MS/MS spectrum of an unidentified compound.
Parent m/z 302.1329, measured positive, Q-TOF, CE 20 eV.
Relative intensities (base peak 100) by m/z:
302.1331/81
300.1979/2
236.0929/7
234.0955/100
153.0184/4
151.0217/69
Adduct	[M+H]+
Neutral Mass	301.1249
Precursor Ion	C16H20N3OS+
Fragments	234.0955 C13H16NOS+; 151.0217 C8H7OS+
Formula	C16H19N3OS
Rdbe	9
Groups	amide, piperidine, thiophene, imidazole
Smiles	O=C(c1cc2c(s1)CCC2)N1CCCC(n2ccnc2)C1
Name	1-{4H,5H,6H-cyclopenta[b]thiophene-2-carbonyl}-3-(1H-imidazol-1-yl)piperidine
